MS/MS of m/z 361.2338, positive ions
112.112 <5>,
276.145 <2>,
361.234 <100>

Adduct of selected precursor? [M+H]+. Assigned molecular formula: C18H28N6O2. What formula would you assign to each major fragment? 112.112 C7H14N+. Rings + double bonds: 8. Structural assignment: Cn1c(=O)[nH]c(=O)c2c1nc(N1CCCCC1)n2CCN1CCCCC1. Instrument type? Orbitrap ID-X. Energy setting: NCE 20.
